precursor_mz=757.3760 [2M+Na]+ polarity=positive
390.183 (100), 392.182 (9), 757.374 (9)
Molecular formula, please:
C18H29N3O3S
Instrument:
Bruker timsTOF Pro 2
Collision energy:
20 eV
Collision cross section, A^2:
268.7
